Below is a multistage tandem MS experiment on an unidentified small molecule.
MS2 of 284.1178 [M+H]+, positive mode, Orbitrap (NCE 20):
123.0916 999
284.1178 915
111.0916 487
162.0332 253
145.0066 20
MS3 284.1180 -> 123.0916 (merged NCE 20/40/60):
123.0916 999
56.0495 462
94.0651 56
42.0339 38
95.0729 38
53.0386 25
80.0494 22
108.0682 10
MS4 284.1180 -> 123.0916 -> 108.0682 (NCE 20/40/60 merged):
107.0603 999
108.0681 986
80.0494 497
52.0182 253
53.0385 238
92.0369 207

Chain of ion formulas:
C11H18N5O2S+ -(C4H7N3O2S)-> C7H11N2+ -(CH3)-> C6H8N2+
- Anyone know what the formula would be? C11H17N5O2S
- Report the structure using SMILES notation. Cc1nn(C)c(C)c1CNS(=O)(=O)c1ccnn1C
